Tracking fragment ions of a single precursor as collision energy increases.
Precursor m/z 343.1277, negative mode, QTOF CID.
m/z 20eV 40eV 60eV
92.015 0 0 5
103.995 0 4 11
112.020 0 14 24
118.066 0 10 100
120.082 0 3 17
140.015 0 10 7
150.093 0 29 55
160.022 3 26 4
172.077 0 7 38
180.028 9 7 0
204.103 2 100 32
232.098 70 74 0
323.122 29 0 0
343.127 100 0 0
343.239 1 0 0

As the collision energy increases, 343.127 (C16H18F3N2O3-) gives way to 118.066 (C8H8N-) as the dominant ion.
1. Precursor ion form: [M-H]-
2. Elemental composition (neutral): C16H19F3N2O3
3. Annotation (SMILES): COC(C)c1cccc(NC(=O)C2CC(=O)N(CC(F)(F)F)C2)c1
4. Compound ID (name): N-[3-(1-methoxyethyl)phenyl]-5-oxo-1-(2,2,2-trifluoroethyl)pyrrolidine-3-carboxamide
